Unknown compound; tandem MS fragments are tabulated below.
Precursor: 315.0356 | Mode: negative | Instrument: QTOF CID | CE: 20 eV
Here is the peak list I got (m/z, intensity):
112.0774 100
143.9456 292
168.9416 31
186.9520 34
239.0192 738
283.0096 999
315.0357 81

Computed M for [M-H]-: 315.0356 + 1.0073 = 316.0429
The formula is C12H17BrN2O3 (+2.0 ppm, RDBE 5).
Assigned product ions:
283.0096 C11H12BrN2O2-, loss of methanol (CH4O)
239.0192 C10H12BrN2-, loss of C2H4O3
186.9520 C5H4BrN2O-, loss of C7H12O2
168.9416 C5H2BrN2-, loss of C7H14O3
143.9456 C4H3BrN-, loss of C8H13NO3
112.0774 C6H10NO-, loss of C6H6BrNO2
Hence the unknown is COC(=O)CCC(C)(C)NC(=O)c1cc(Br)c[nH]1, corresponding to C12H17BrN2O3.
